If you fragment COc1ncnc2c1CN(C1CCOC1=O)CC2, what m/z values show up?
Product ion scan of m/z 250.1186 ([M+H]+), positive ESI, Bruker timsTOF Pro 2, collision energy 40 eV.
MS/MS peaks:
M/Z,Int.
68.0497,14
96.0446,59
137.0712,100
CCS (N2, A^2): 151.3
